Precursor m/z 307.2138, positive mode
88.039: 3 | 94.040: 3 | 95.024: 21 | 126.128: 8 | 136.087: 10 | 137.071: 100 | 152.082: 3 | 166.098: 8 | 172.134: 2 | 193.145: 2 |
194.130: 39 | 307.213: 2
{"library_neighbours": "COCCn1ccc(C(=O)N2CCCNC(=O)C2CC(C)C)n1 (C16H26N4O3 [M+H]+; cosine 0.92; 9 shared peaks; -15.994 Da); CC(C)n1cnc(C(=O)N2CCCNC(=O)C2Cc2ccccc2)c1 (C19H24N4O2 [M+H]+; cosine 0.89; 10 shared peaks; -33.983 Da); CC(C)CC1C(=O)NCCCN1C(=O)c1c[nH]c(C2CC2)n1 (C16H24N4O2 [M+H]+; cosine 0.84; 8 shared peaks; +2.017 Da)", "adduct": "[M+H]+", "neutral_mass": "306.2056", "formula": "C16H26N4O2", "fragments": "194.130 C10H16N3O+, 166.098 C8H12N3O+, 137.071 C7H9N2O+, 136.087 C7H10N3+, 126.128 C8H16N+, 95.024 C4H3N2O+, 94.040 C4H4N3+", "smiles": "CC(C)CC1C(=O)NCCCN1C(=O)c1ccn(C(C)C)n1", "name": "3-(2-methylpropyl)-4-[1-(propan-2-yl)-1H-pyrazole-3-carbonyl]-1,4-diazepan-2-one", "instrument": "Bruker timsTOF Pro 2", "collision_energy": "40 eV", "ccs": "171.1"}
